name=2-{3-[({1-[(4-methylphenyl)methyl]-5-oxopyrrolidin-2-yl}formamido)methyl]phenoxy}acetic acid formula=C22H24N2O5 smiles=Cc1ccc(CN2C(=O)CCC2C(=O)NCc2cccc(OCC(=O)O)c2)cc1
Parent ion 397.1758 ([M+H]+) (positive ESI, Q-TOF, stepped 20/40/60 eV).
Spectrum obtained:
77.0391 <5> "C6H5+"; 79.0548 <7> "C6H7+"; 103.0546 <5> "C8H7+"; 105.0703 <100> "C8H9+"; 107.0493 <2> "C7H7O+"; 165.0552 <5> "C9H9O3+"; 194.0817 <2> "C10H12NO3+"; 305.1138 <2> "C15H17N2O5+"; 397.1762 <5> "C22H25N2O5+"
Collision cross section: 188.0
